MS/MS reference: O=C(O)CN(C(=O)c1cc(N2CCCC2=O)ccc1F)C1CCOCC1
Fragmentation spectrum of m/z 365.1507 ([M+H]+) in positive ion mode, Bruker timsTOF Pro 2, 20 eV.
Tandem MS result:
<pre>
#1 m/z 206.062 intensiteit 100 "C11H9FNO2+"
#2 m/z 281.094 intensiteit 35 "C13H14FN2O4+"
#3 m/z 365.151 intensiteit 5 "C18H22FN2O5+"
</pre>
Collision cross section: 181.1
